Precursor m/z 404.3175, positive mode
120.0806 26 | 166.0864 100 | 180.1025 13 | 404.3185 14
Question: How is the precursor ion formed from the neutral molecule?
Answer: [M+H]+
Question: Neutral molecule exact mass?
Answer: 403.3086
Question: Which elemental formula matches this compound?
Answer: C25H41NO3
Question: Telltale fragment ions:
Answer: 120.0806 = phenylalanine immonium
Question: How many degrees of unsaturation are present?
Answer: 6
Question: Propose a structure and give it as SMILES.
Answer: CC(C)CCCCCCCCCCCCC(=O)NC(Cc1ccccc1)C(=O)O
Question: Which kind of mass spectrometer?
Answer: Orbitrap ID-X
Question: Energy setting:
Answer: NCE 15%
